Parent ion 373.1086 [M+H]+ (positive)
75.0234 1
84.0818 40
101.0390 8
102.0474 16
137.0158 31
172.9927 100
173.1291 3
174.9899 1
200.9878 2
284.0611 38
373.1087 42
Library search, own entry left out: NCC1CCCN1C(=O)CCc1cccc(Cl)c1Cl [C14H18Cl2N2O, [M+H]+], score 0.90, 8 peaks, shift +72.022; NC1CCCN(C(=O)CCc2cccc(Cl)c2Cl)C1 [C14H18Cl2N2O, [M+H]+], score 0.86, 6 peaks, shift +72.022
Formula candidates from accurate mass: C17H22Cl2N2O3 (+1.5 ppm), C17H22Cl2F4 (-5.8 ppm), C10H16ClF3N8O2 (-6.3 ppm); 139 CHNOPSFCl formulas within 10 ppm
Top-ranked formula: C17H22Cl2N2O3
functional_groups: carboxylic acid, amide, tertiary amine, benzene ring, piperidine, aryl chloride
Structure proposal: CC(C(=O)N1CCC(N(C)CC(=O)O)CC1)c1c(Cl)cccc1Cl
Common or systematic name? 2-({1-[2-(2,6-dichlorophenyl)propanoyl]piperidin-4-yl}(methyl)amino)acetic acid
Instrument: Bruker timsTOF Pro 2
CE: stepped 20/40/60 eV
CCS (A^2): 182.5
